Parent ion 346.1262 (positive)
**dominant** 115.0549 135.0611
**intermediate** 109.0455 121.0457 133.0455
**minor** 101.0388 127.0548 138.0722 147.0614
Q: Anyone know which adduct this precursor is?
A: [M+H]+
Q: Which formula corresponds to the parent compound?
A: C19H17F2NO3
Q: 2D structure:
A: C(=O)(NCC(C(=O)O)c1ccc(F)cc1)C1CCc2cc(F)ccc21
Q: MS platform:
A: Bruker timsTOF Pro 2
Q: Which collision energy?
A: 60 eV
